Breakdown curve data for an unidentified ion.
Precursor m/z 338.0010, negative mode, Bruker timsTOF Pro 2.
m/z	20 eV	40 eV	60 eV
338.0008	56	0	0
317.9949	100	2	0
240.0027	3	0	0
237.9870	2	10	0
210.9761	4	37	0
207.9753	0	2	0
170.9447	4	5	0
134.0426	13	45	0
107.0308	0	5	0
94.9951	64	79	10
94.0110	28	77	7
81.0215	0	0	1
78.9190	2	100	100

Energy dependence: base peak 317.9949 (C12H11BrF2NO2-) at low CE -> 78.9190 (Br-) at high CE.
adduct: [M-H]-
fragments: 317.9949 C12H11BrF2NO2-; 237.9870 C10H9BrNO-; 210.9761 C9H8BrO-; 134.0426 C5H6F2NO-; 94.0110 C2H2F2NO-; 78.9190 Br-
formula: C12H13BrF3NO2
smiles: O=C(NCC(CO)Cc1cc(Br)ccc1F)C(F)F
